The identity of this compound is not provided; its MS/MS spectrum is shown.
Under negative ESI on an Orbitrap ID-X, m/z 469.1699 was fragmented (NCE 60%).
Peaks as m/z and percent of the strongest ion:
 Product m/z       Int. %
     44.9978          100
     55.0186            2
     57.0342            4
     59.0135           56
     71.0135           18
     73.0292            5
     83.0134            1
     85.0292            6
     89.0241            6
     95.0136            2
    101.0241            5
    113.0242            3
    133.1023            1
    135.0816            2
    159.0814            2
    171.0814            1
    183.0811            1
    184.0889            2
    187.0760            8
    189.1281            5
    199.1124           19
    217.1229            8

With [M+HCOO]- as the ion type, we get M = 469.1699 - 44.9982 = 424.1717.
We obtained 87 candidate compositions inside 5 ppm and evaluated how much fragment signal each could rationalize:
C18H28N6O2S2 +0.4 ppm, 100%
C22H29FO5S -0.7 ppm, 100%
C18H20N10O3 -0.7 ppm, 100%
C25H28O4S +2.0 ppm, 100%
C21H28O9 -3.9 ppm, 100%
Tie-break: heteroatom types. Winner C21H28O9 (-3.9 ppm, RDBE 8); runner-up C18H20N10O3 needs more element kinds.
Explained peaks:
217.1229 C14H17O2-, loss of C8H12O9
199.1124 C14H15O-, loss of C8H14O10
187.0760 C12H11O2-, loss of C10H18O9
89.0241 C3H5O3-, loss of C19H24O8
71.0135 C3H3O2-, loss of C19H26O9
59.0135 C2H3O2-, loss of C20H26O9; acetate or sugar cross-ring ion
44.9978 CHO2-, loss of C21H28O9
Assigned: Crepidiaside B / C21H28O9 / CC1=C2C(=O)C=C(COC3OC(CO)C(O)C(O)C3O)C2C2OC(=O)C(C)C2CC1
NP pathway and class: Terpenoids; Sesquiterpenoids
